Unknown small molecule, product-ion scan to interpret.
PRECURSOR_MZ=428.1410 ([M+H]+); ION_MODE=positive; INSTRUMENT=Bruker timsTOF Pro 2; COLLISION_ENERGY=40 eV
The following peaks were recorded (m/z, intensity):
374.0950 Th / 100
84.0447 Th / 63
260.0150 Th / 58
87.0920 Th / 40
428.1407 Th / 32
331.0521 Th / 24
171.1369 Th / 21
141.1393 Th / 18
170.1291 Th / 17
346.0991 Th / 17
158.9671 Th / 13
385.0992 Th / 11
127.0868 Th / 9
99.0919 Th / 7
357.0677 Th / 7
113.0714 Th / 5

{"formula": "C19H26ClN3O4S", "smiles": "O=C(C1CN(S(=O)(=O)c2ccccc2Cl)CCO1)N1CCN(CC2CC2)CC1", "name": "4-(2-chlorobenzenesulfonyl)-2-[4-(cyclopropylmethyl)piperazine-1-carbonyl]morpholine"}
